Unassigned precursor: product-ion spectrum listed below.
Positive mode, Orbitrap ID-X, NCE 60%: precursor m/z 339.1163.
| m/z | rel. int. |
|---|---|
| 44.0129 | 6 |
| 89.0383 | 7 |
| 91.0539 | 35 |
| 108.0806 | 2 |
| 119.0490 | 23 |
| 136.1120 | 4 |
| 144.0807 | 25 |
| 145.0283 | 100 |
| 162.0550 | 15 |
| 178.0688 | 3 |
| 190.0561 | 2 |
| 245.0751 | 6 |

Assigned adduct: [M+H]+. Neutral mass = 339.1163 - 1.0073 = 338.1090 Da.
Tolerance 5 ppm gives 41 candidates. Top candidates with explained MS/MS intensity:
C19H18N2O2S +0.4 ppm, 100%
C11H14N8O5 +0.9 ppm, 100%
C16H19FN2O3S -3.0 ppm, 100%
Tie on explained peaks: C19H18N2O2S vs C11H14N8O5. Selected C19H18N2O2S at +0.4 ppm, RDBE 12.
The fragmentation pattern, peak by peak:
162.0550 C9H8NO2+, loss of C10H11NS
145.0283 C9H5O2+, loss of C10H14N2S
136.1120 C9H14N+, loss of C10H5NO2S
119.0490 C8H7O+, loss of C11H12N2OS
91.0539 C7H7+, loss of C12H12N2O2S; benzyl/tropylium
89.0383 C7H5+, loss of C12H14N2O2S
44.0129 CH2NO+, loss of C18H17NOS
Match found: C19H18N2O2S / CCc1cccc(C)c1NC(=S)NC(=O)c1cc2ccccc2o1
